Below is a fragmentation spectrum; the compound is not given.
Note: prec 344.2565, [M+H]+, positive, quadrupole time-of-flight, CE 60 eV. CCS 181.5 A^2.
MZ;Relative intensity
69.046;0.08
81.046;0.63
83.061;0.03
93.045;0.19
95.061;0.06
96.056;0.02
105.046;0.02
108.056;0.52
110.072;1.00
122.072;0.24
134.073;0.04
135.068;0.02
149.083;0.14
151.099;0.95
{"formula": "C18H29N7", "groups": "tertiary amine, aniline nitrogen, piperidine, pyrazole, pyrimidine", "smiles": "CCN1CCCC(CN(C)Cc2nccc(N)n2)C1c1cnn(C)c1"}
